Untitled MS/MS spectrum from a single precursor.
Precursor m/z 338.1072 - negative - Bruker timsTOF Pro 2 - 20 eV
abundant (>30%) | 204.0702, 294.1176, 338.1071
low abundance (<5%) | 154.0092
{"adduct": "[M-H]-", "fragments": "294.1176 C15H20NO3S-; 204.0702 C8H14NO3S-", "neutral_losses": "CO2 (carbon dioxide) to 294.1176", "formula": "C16H21NO5S", "smiles": "Cc1ccc(S(=O)(=O)N2CC3(CCC3)OCC2C)cc1C(=O)O"}
